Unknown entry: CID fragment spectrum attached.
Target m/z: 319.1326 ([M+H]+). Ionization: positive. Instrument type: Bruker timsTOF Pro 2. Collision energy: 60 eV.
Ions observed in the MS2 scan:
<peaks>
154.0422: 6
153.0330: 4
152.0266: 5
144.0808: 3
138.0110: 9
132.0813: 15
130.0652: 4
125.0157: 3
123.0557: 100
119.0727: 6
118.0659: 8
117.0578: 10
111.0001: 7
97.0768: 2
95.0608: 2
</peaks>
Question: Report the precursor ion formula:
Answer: C16H20ClN4O+
Question: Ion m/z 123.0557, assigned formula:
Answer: C6H7N2O+
Question: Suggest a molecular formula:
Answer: C16H19ClN4O
Question: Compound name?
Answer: 1-(4-chlorophenyl)-4-(1,3-dimethyl-1H-pyrazole-5-carbonyl)piperazine
Question: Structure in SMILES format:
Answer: Cc1cc(C(=O)N2CCN(c3ccc(Cl)cc3)CC2)n(C)n1
